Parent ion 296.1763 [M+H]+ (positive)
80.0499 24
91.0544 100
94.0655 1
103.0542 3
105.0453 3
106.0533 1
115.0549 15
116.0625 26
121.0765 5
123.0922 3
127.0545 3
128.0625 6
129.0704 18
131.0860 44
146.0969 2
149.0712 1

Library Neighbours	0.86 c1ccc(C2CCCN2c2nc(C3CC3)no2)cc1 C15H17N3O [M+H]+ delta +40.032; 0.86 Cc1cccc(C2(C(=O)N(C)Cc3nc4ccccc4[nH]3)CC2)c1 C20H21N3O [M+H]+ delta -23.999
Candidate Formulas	C18H21N3O (+1.9 ppm), C15H22FN3O2 (-2.0 ppm), C8H19F2N9O (+3.3 ppm), C17H26ClNO (-4.3 ppm), C11H18FN9 (+7.1 ppm); 16 CHNOPSFCl formulas within 10 ppm
Formula	C18H21N3O
Fragments	131.0860 C10H11+, 129.0704 C10H9+, 128.0625 C10H8+, 121.0765 C7H9N2+, 116.0625 C9H8+, 115.0549 C9H7+, 91.0544 C7H7+, 80.0499 C5H6N+
Groups	amide; benzene ring
Smiles	Cc1nc(C)c(C(=O)NC2CCCc3ccccc32)nc1C
Instrument	Bruker timsTOF Pro 2
Collision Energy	60 eV
Ccs	180.2
